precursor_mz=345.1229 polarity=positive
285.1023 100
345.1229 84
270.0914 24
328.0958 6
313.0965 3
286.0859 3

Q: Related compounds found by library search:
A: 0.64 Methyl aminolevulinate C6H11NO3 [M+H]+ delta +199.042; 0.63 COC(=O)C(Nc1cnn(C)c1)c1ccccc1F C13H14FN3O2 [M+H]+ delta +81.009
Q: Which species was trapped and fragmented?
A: [M+H]+
Q: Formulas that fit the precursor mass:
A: C13H26ClO6P (+0.2 ppm), C21H16N2O3 (-1.4 ppm), C12H22ClFN2O6 (+1.7 ppm), C14H21F4O3P (-2.4 ppm), C15H30Cl2S2 (-2.8 ppm); 43 CHNOPSFCl formulas within 5 ppm
Q: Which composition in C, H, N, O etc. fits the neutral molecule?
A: C21H16N2O3
Q: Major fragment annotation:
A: 328.0958 C21H14NO3+, 313.0965 C20H13N2O2+, 285.1023 C19H13N2O+, 270.0914 C19H12NO+
Q: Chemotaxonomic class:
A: Benzopyrans / 1-benzopyrans
Q: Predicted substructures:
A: ester; methoxy; aniline nitrogen; benzene ring
Q: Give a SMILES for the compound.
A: COC(=O)c1ccccc1-c1c2ccc(=N)cc-2oc2cc(N)ccc12
Q: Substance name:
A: Rhodamine 123 free base
Q: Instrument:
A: Orbitrap ID-X
Q: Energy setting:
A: 60% (normalized)
